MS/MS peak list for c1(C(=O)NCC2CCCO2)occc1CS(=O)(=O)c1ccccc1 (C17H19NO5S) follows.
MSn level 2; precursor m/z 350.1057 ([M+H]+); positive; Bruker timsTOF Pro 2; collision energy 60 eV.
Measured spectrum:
intense [>30%] | 109.0288 125.0061
moderate [5-30%] | 81.0334 97.0110 124.0399 128.0623 129.0698 157.0652
